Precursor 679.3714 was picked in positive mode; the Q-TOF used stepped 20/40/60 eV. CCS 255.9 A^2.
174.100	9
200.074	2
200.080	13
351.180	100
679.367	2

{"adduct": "[2M+Na]+", "neutral_mass": "328.1899", "formula": "C18H24N4O2", "precursor_ion": "C36H48N8NaO4+", "smiles": "CCOc1ccccc1CNC(=O)NCc1cn2c(n1)CCCC2"}
